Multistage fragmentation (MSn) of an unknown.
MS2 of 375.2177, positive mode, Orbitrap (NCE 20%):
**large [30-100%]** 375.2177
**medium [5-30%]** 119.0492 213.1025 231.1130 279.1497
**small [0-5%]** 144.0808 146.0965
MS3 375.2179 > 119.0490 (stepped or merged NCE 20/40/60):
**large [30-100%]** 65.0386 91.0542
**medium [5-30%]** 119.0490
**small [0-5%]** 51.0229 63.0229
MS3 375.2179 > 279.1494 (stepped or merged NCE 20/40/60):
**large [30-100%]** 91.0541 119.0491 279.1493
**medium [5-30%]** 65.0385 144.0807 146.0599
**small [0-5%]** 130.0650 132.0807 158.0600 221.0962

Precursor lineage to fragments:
C23H27N4O+ -(C15H20N4)-> C8H7O+
C23H27N4O+ -(C5H8N2)-> C18H19N2O+
Selected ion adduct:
[M+H]+
Molecular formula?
C23H26N4O
Elucidated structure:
Cc1cc(C)n(Cc2cccc(C(=O)N3CC(N)C(c4ccccc4)C3)c2)n1
